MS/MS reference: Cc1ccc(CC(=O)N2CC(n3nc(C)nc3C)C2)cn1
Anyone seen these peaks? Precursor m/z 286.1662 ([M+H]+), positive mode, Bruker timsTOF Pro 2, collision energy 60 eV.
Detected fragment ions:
strong (>30%): 77.040 106.066 107.073 134.061
medium (5-30%): 79.055 92.050 98.072
weak (<5%): 78.035 80.050 91.042 104.051
CCS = 175.4
